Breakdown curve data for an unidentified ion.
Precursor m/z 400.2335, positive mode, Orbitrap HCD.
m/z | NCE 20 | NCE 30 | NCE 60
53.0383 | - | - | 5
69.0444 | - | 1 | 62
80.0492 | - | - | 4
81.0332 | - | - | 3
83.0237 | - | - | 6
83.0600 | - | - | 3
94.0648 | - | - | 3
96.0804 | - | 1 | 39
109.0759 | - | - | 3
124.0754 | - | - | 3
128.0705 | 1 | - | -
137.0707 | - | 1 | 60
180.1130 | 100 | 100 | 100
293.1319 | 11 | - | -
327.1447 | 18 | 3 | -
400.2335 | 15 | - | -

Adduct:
[M+H]+
For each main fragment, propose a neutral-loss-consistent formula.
327.1447 C17H19N4O3+; 180.1130 C9H14N3O+; 137.0707 C7H9N2O+; 96.0804 C6H10N+; 69.0444 C3H5N2+
What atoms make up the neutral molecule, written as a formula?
C21H29N5O3
Propose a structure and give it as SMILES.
Cc1noc(C2CCN(CC(=O)Nc3ccccc3C(=O)NCC(C)C)CC2)n1
